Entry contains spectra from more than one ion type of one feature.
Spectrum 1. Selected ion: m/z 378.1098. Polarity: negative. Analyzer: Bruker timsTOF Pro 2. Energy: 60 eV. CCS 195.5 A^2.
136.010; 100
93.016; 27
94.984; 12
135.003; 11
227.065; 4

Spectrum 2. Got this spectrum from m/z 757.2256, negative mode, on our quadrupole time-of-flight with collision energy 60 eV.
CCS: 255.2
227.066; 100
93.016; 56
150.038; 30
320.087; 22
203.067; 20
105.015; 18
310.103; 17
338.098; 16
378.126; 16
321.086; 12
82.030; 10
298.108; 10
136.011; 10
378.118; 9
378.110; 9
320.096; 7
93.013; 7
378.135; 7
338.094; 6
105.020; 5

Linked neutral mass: 379.1171 from 378.1098 as [M-H]-, 379.1164 from 757.2256 as [2M-H]-
Question: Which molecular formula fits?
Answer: C18H19F2N3O2S
Question: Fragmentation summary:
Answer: from the [M-H]- precursor, 227.065 C13H11N2S-; 136.010 C6H4N2S-; 135.003 C6H3N2S-; 93.016 C3H3F2O-
Question: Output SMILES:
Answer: Cc1nn(Cc2ccccc2)c2sc(C(=O)NCCC(O)C(F)F)cc12
